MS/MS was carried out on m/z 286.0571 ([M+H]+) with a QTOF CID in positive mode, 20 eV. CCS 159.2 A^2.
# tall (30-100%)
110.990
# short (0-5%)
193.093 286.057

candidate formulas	C12H15NO3S2 (+1.7 ppm), C9H8FN5O5 (-3.9 ppm), C15H6F3N3 (-5.5 ppm), C9H13F2NO5S (+5.5 ppm), C6H11F4NO7 (+9.3 ppm); 36 CHNOPSFCl formulas within 10 ppm
formula	C12H15NO3S2
precursor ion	C12H16NO3S2+
rdbe	6
name	N-(1,1-dioxo-1lambda6-thiolan-3-yl)-N-(prop-2-en-1-yl)thiophene-3-carboxamide
smiles	C=CCN(C(=O)c1ccsc1)C1CCS(=O)(=O)C1
